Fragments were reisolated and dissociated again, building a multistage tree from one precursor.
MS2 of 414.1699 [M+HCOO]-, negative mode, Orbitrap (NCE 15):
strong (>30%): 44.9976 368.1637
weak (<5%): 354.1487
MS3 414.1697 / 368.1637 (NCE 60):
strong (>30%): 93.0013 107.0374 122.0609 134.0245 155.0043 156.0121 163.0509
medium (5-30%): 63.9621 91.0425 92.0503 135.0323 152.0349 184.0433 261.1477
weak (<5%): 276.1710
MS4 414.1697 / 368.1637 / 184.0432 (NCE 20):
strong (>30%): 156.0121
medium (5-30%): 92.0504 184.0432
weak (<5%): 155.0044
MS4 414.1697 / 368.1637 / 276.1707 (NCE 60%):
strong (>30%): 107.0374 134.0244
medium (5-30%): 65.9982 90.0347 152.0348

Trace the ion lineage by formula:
C18H28N3O6S-, minus CH2O2 gives C17H26N3O4S-, minus C9H16N2O2 gives C8H10NO2S-
C18H28N3O6S-, minus CH2O2 gives C17H26N3O4S-, minus C2H4O2S gives C15H22N3O2-
- What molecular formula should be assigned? C17H27N3O4S
- Proposed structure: CCN1CCCC1CNC(=O)c1cc(S(=O)(=O)CC)c(N)cc1OC
- What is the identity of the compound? amisulpride
